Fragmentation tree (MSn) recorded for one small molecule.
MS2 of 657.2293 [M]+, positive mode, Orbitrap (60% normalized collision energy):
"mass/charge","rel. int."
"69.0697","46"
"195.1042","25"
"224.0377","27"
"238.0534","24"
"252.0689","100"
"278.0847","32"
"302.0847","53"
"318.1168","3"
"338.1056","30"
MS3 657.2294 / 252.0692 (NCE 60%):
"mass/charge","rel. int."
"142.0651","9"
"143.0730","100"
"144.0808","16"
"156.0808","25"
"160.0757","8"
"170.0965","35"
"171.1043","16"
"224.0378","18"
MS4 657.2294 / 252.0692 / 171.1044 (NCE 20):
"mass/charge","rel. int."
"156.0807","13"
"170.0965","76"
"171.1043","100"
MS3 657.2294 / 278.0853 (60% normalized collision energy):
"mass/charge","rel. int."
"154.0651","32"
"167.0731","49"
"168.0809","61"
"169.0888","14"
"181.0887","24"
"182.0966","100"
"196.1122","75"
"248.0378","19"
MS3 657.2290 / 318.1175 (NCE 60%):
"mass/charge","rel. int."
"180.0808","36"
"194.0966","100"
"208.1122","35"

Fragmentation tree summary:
C33H41N2O8S2+, minus C21H27NO5S gives C12H14NO3S+, minus HO3S gives C12H13N+
C33H41N2O8S2+, minus C19H25NO5S gives C14H16NO3S+
Q: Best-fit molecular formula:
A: C33H41N2O8S2+
Q: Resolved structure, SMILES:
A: C(CCC(=O)O)CC[N+]1=C(C=CC=CC=C2N(CC)c3ccc(S(=O)(=O)O)cc3C2(C)C)C(C)(C)c2cc(S(=O)(=O)O)ccc21
